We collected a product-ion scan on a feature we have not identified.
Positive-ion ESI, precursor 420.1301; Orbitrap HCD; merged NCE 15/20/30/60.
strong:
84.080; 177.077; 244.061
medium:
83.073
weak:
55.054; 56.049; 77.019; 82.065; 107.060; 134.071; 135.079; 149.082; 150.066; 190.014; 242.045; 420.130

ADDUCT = [M+H]+
NEUTRAL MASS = 419.1239
PRECURSOR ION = C16H21F3N5O3S+
FRAGMENTS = 244.061 C8H13F3NO2S+, 177.077 C8H9N4O+, 84.080 C5H10N+
DIAGNOSTIC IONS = 84.080 = tetrahydropyridinium (piperidine type)
FORMULA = C16H20F3N5O3S
RDBE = 8
GROUPS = sulfonamide, piperidine, pyrazole, pyrimidine, trifluoromethyl
SMILES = FC(F)(F)CCS(=O)(=O)N1CCC(Oc2ncc(-c3cnn(C)c3)cn2)CC1
